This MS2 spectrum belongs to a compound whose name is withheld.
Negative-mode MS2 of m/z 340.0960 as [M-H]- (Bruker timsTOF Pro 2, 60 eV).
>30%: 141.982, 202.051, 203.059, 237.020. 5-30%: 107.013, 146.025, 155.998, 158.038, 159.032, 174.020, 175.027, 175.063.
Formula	C16H20ClNO5
Smiles	c1(Cl)cc(C(=O)N2CCCC2C(=O)O)cc(OC)c1OCCC
